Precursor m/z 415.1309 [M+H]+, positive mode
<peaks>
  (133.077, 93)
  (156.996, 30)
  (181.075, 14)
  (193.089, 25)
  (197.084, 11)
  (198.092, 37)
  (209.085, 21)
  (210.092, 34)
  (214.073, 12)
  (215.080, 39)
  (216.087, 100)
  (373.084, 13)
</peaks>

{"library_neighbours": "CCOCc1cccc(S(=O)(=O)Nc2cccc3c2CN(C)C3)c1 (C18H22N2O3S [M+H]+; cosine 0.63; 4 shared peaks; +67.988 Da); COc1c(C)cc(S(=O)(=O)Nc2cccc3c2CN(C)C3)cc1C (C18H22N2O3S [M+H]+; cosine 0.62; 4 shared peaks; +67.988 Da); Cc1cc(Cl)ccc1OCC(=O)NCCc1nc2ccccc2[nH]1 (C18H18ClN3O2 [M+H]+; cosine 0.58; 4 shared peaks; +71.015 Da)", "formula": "C19H21F3N2O3S", "fragments": "373.084 C16H16F3N2O3S+, 215.080 C10H10F3N2+, 156.996 C6H5O3S+", "neutral_losses": "C3H6 (propene) to 373.084", "groups": "tertiary amine, aniline nitrogen, sulfonamide, benzene ring, trifluoromethyl", "smiles": "c1cc(S(=O)(=O)Nc2cccc3c2CN(CC(F)(F)F)C3)ccc1OC(C)C", "instrument": "Bruker timsTOF Pro 2", "collision_energy": "40 eV", "ccs": "199.4"}
